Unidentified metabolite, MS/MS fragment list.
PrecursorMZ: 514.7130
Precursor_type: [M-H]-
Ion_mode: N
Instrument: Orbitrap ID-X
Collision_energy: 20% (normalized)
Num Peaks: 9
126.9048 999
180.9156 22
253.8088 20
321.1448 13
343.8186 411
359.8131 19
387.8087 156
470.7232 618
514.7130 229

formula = C7H3I3O3
name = 3-Hydroxy-2,4,6-triiodobenzoic acid
smiles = O=C(O)c1c(I)cc(I)c(O)c1I
